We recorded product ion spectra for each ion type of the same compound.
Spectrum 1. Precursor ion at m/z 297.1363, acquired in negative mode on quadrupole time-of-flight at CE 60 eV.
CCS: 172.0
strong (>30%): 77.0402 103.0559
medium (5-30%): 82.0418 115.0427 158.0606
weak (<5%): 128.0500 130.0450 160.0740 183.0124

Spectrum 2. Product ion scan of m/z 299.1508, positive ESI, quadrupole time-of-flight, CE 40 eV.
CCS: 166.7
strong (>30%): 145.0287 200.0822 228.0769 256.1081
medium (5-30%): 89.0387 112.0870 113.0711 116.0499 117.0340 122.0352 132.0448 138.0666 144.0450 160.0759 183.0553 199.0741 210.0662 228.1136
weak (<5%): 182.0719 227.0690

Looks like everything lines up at 298.1436 from 297.1363 as [M-H]-, 298.1435 from 299.1508 as [M+H]+ neutral.
Q: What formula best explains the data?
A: C16H18N4O2
Q: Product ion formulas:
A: from the [M-H]- precursor, 158.0606 C10H8NO-; 115.0427 C8H5N-; 103.0559 C8H7-; 82.0418 C3H4N3-; 77.0402 C6H5-
Q: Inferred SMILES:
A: CCn1nccc1NC(=O)C1CN(C)C(=O)c2ccccc21
